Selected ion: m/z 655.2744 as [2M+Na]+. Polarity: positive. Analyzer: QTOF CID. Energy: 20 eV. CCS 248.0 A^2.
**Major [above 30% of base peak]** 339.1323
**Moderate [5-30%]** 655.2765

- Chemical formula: C17H20N2O4
